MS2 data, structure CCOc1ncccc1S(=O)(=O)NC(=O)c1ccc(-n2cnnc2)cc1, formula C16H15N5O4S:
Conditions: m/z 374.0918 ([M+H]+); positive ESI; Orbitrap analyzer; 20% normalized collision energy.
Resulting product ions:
374.0917 100 C16H16N5O4S+
171.0666 71 C9H7N4+
190.0612 19
124.0757 16 C7H10NO+
172.0506 10 C9H6N3O+
269.0343 6
346.0604 4 C14H12N5O4S+
